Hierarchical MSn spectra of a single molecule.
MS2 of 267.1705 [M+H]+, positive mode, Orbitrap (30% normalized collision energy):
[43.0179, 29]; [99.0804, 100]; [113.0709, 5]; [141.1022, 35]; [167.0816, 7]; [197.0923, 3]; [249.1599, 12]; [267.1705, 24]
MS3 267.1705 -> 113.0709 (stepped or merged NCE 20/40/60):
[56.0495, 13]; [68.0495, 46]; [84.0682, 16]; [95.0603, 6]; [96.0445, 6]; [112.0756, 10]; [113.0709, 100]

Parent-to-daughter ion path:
C14H23N2O3+ -(C9H14O2)-> C5H9N2O+
Formula: C14H22N2O3
Smiles: C1C(=O)NCC12CCN(C(=O)C1OC(C)CC1C)C2
